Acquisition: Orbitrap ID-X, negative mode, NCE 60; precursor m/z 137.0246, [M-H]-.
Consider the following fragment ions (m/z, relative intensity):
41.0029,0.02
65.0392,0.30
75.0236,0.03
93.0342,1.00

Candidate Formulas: C7H6O3 (+1.3 ppm), C5H8F2S (+2.9 ppm)
Formula: C7H6O3
Precursor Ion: C7H5O3-
Rdbe: 5
Class: Benzene and substituted derivatives / Benzoic acids and derivatives
Np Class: Shikimates and Phenylpropanoids / Phenolic acids (C6-C1)
Smiles: O=C(O)c1ccccc1O
Name: salicylic acid
Reported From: Nicotiana tabacum, Filipendula ulmaria, Vitis vinifera and 42 more
